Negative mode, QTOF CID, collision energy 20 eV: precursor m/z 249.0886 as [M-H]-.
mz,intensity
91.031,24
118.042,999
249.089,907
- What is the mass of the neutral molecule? 250.0967
- Candidate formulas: C10H16F2N2OS (+2.9 ppm), C13H10N6 (-3.3 ppm), C15H13F3 (-4.2 ppm), C11H19ClO4 (-5.2 ppm), C7H14F4N2O3 (+7.3 ppm); 16 CHNOPSFCl formulas within 10 ppm
- Best-fit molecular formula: C13H10N6
- Looking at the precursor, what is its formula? C13H9N6-
- Unsaturation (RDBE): 12
- Library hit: 6-[({[1,2,4]triazolo[4,3-a]pyridin-3-yl}methyl)amino]pyridine-3-carbonitrile
- Propose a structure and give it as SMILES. N#Cc1ccc(NCc2nnc3ccccn23)nc1
